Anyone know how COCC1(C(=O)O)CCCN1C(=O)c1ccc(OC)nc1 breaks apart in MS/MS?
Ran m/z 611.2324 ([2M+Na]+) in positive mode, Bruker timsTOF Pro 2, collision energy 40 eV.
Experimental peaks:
pico m/z 317.1114, int. 100 = C14H18N2NaO5+ | pico m/z 285.0851, int. 16 = C13H14N2NaO4+ | pico m/z 136.0741, int. 15 = C6H11NNaO+ | pico m/z 176.0322, int. 5 = C7H7NNaO3+ | pico m/z 255.0749, int. 2 = C12H12N2NaO3+
Collision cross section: 240.1
